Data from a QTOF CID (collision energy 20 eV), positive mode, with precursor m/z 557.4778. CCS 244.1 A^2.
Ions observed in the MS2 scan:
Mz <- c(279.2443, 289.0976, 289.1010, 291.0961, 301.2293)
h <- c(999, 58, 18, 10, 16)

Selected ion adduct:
[2M+H]+
Elemental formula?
C17H30N2O
Q: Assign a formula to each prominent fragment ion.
279.2443 C17H31N2O+
